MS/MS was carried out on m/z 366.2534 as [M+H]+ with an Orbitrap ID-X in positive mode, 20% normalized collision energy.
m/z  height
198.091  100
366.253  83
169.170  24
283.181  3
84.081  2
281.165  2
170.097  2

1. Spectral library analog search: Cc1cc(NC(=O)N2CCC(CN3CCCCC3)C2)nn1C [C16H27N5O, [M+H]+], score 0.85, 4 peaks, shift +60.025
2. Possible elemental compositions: C13H29F2N9O (-0.5 ppm), C23H31N3O (-1.6 ppm), C18H31F4N3 (+2.0 ppm); 9 CHNOPSFCl formulas within 5 ppm
3. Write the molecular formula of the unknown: C23H31N3O
4. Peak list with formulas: 198.091 C13H12NO+, 169.170 C10H21N2+
5. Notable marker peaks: 84.081 = tetrahydropyridinium (piperidine type)
6. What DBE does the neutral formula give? 10
7. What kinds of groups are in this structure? amide; tertiary amine; benzene ring; piperidine
8. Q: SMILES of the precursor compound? Cc1ccc(-n2cccc2CC(=O)N2CCC(N3CCCCC3)CC2)cc1
9. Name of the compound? 1-{[1,4'-BIPIPERIDIN]-1'-YL}-2-[1-(4-METHYLPHENYL)-1H-PYRROL-2-YL]ETHAN-1-ONE
